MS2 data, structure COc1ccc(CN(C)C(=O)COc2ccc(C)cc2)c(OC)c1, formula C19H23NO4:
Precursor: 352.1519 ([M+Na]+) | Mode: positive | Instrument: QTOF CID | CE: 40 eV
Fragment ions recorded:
119.0852[51]; 121.0658[354]; 151.0766[1000]; 152.0844[49]; 180.1029[47]; 194.1201[48]; 200.0674[25]; 202.0815[95]; 215.0879[48]; 244.0942[34]; 244.0995[25]
CCS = 173.2
